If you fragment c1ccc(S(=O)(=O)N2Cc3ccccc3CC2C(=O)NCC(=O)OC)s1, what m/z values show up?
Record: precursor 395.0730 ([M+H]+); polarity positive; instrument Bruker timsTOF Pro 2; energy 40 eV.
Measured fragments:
large (> 30 %): 146.958 [C4H3O2S2+]	130.066 [C9H8N+]	278.031 [C13H12NO2S2+]
medium (5–30 %): 148.956	98.990	132.081 [C9H10N+]
